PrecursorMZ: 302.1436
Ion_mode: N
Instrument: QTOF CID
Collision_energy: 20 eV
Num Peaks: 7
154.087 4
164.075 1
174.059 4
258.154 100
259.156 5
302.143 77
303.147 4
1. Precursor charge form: [M-H]-
2. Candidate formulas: C14H25NO4S (+1.5 ppm), C17H22ClN3 (+2.1 ppm), C12H24F3NO2S (+9.5 ppm); 20 CHNOPSFCl formulas within 10 ppm
3. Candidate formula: C14H25NO4S
4. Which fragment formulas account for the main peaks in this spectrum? 258.154 C13H24NO2S-, 174.059 C7H12NO2S-, 154.087 C8H12NO2-
5. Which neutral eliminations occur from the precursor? CO2 (carbon dioxide) to 258.154
6. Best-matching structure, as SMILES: CC(C)(C)CCS(=O)(=O)N1CCC2(C(=O)O)CCCC12
